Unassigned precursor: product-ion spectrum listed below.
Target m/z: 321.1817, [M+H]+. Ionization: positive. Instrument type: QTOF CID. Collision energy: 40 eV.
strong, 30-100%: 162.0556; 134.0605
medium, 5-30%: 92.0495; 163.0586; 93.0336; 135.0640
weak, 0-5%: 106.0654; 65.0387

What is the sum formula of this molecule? C17H24N2O4
Compound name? [bis(propan-2-yl)carbamoyl]methyl 3-acetamidobenzoate
What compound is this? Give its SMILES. CC(=O)Nc1cccc(C(=O)OCC(=O)N(C(C)C)C(C)C)c1
